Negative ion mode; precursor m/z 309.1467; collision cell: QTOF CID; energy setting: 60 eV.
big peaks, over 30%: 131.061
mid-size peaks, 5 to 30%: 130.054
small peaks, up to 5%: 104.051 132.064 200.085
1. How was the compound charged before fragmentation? [M-H]-
2. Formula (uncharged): C16H18N6O
3. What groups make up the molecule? amide; benzene ring; pyrazole
4. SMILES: CCc1nnc2n1CCN(C(=O)c1cc(C)cc3c[nH]nc13)C2
5. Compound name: 7-{3-ethyl-5H,6H,7H,8H-[1,2,4]triazolo[4,3-a]pyrazine-7-carbonyl}-5-methyl-2H-indazole
